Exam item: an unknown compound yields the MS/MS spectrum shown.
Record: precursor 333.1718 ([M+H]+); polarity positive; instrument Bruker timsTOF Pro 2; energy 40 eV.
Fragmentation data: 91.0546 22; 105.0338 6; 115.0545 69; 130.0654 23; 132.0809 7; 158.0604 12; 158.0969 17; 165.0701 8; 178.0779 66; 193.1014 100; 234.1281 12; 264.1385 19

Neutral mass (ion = [M+H]+): 333.1718 - 1.0073 = 332.1645 Da.
42 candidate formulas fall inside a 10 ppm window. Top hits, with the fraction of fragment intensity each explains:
C17H21FN4O2 -1.0 ppm, 97%
C20H20N4O +2.4 ppm, 100%
C18H25N2O2P -2.5 ppm, 91%
C10H18F2N10O +3.6 ppm, 97%
C20H20N4O is favoured by the fragmentation data (+2.4 ppm; RDBE 13).
Subformula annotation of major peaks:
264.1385 C18H18NO+, loss of C2H3N3
234.1281 C17H16N+, loss of C3H5N3O
193.1014 C15H13+, loss of C5H8N4O
178.0779 C14H10+, loss of C6H11N4O
158.0969 C11H12N+, loss of C9H9N3O
158.0604 C10H8NO+, loss of C10H13N3
130.0654 C9H8N+, loss of C11H13N3O
115.0545 C9H7+, loss of C11H14N4O
91.0546 C7H7+, loss of C13H14N4O; benzyl/tropylium
Portions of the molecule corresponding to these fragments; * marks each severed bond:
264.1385 *CCC(=O)N1CCc2ccccc2C1c1ccccc1
193.1014 *CCc1ccccc1C(*)c1ccccc1
178.0779 *Cc1ccccc1C(*)c1ccccc1
158.0604 *C(=O)N1CCc2ccccc2C1*
Spectrum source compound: C(=O)(CCn1ccnn1)N1CCc2ccccc2C1c1ccccc1, C20H20N4O.
